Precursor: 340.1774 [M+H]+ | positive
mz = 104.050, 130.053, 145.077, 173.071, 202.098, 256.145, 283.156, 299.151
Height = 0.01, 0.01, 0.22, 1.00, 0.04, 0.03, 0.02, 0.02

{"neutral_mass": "339.1695", "formula": "C18H21N5O2", "fragments": "256.145 C15H18N3O+, 202.098 C11H12N3O+, 173.071 C10H9N2O+, 145.077 C9H9N2+", "groups": "amide; benzene ring; piperidine; imidazole", "smiles": "Cc1noc(C2CCN(C(=O)c3ccc4c(c3)nc(C)n4C)CC2)n1", "name": "1,2-dimethyl-5-[4-(3-methyl-1,2,4-oxadiazol-5-yl)piperidine-1-carbonyl]-1H-1,3-benzodiazole", "instrument": "Bruker timsTOF Pro 2", "collision_energy": "40 eV", "ccs": "193.5"}
